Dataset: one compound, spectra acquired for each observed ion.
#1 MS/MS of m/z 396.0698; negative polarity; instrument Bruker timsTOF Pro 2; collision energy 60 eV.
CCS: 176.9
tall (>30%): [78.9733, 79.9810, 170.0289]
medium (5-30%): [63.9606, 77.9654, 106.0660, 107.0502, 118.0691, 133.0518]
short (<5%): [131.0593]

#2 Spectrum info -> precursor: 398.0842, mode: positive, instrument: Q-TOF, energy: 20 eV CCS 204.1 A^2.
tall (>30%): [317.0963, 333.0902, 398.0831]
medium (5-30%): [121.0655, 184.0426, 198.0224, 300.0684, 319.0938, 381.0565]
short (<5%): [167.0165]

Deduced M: 397.0771 from 396.0698 as [M-H]-; 397.0769 from 398.0842 as [M+H]+.
Question: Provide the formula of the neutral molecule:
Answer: C16H19N3O5S2
Question: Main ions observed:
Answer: from the [M+H]+ precursor, 381.0565 C16H17N2O5S2+; 317.0963 C16H17N2O3S+; 198.0224 C8H8NO3S+; 184.0426 C8H10NO2S+; 121.0655 C8H9O+
Question: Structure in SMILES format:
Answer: Cc1cc(C(=O)NCc2ccc(S(N)(=O)=O)c(C)c2)ccc1S(N)(=O)=O
